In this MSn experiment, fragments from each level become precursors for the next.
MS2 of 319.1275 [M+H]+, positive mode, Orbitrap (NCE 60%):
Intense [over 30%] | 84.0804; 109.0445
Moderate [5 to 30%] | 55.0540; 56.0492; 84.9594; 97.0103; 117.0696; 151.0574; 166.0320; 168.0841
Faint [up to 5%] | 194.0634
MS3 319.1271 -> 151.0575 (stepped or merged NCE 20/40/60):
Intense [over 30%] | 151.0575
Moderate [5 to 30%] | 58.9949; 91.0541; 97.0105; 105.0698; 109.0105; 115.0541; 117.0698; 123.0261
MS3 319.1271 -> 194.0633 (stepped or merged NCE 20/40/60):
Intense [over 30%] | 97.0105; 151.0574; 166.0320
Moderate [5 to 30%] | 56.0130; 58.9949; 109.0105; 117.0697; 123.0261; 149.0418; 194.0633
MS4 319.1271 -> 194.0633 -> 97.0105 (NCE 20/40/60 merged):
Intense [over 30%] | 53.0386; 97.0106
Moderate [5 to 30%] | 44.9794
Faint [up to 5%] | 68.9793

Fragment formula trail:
C17H20FN2OS+ -(C8H9FN2O)-> C9H11S+
C17H20FN2OS+ -(C7H8FN)-> C10H12NOS+ -(C5H7NO)-> C5H5S+
Question: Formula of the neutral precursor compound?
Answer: C17H19FN2OS
Question: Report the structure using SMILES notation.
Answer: O=C(NCc1ccc(F)cc1)N1CCC(c2cccs2)CC1
